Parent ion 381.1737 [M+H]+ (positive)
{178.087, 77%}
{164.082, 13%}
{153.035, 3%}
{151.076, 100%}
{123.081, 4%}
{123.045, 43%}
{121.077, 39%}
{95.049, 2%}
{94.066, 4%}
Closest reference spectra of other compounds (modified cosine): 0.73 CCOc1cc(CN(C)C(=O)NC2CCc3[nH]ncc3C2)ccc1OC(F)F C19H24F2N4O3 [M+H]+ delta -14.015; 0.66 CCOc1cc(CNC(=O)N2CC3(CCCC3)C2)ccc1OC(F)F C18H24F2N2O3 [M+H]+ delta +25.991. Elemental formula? C18H22F2N4O3. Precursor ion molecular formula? C18H23F2N4O3+. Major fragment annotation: 151.076 C9H11O2+; 121.077 C7H9N2+; 94.066 C6H8N+. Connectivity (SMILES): CCOc1cccc(CNC(=O)NC2CCc3[nH]ncc3C2)c1OC(F)F. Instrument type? Bruker timsTOF Pro 2. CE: 40 eV. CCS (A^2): 185.0.
